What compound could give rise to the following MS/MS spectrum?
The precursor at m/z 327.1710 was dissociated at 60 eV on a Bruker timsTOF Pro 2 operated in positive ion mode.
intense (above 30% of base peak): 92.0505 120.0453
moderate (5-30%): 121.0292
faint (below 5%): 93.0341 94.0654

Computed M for [M+H]+: 327.1710 - 1.0073 = 326.1637
Neutral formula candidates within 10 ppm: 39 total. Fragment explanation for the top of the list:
C12H22N8OS 0.0 ppm, 100%
C16H23FN2O4 -1.4 ppm, 100%
C19H22N2O3 +2.1 ppm, 100%
Equal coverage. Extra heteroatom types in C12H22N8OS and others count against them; C19H22N2O3 stands (+2.1 ppm, RDBE 10).
Assign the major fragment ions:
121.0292 C7H5O2+, loss of C12H18N2O
120.0453 C7H6NO+, loss of C12H17NO2
92.0505 C6H6N+, loss of C13H17NO3
Fragmentation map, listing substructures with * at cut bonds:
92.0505 *Nc1ccc(*)cc1
Assigned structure CC(=O)Nc1ccc(C(=O)Nc2cc(C(C)(C)C)ccc2O)cc1; molecular formula C19H22N2O3.
